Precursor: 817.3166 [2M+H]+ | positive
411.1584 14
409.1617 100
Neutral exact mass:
408.1541
Which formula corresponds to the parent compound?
C20H28N2O3S2
Q: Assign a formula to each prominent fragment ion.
409.1617 C20H29N2O3S2+
Instrument:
Bruker timsTOF Pro 2
Collision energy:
40 eV
CCS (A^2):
285.5
